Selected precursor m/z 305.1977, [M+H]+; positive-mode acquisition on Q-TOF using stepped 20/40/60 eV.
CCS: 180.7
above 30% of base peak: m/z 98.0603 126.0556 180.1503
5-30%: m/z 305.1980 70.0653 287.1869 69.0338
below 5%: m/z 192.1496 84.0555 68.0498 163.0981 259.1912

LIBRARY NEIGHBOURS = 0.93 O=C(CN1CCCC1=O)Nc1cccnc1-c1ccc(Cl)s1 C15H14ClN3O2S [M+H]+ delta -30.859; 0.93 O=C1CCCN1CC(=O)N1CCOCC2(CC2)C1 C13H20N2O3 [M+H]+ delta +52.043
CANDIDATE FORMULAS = C16H24N4O2 (+1.6 ppm), C13H25FN4O3 (-2.1 ppm), C16H32OS2 (+3.2 ppm), C15H28O6 (+6.0 ppm), C13H28N4O2S (-9.4 ppm); 12 CHNOPSFCl formulas within 10 ppm
FORMULA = C16H24N4O2
FRAGMENTS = 180.1503 C10H18N3+; 126.0556 C6H8NO2+; 98.0603 C5H8NO+
DIAGNOSTIC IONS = 70.0653 = pyrrolinium (proline/pyrrolidine immonium)
GROUPS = amide, lactam, pyrazole
SMILES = O=C(CN1CCCC1=O)Nc1cc(C2CCCCCC2)[nH]n1
